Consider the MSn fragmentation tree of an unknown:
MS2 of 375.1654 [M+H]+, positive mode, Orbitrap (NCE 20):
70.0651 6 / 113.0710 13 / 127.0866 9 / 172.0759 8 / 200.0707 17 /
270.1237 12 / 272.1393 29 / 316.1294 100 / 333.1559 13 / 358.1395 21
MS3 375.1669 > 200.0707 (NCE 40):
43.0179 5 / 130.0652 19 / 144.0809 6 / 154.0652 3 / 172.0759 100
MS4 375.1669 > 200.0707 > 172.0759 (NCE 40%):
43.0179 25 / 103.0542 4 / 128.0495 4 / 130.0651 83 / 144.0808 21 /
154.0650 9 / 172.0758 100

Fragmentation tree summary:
C18H23N4O5+ -(C6H13N3O3)-> C12H10NO2+ -(CO)-> C11H10NO+
Best-fit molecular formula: C18H22N4O5. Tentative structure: CC(=O)c1cn(CC(=O)NC(CCCNC(N)=O)C(=O)O)c2ccccc12.
